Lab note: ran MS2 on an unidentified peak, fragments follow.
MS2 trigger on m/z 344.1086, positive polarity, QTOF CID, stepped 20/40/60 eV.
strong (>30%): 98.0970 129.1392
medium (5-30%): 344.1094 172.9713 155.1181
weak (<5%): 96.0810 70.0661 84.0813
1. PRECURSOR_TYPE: [M+H]+
2. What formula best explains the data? C13H22BrN5O
3. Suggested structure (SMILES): C1CCC(CN(C)C(=O)NCc2nn(C)cc2Br)N1C
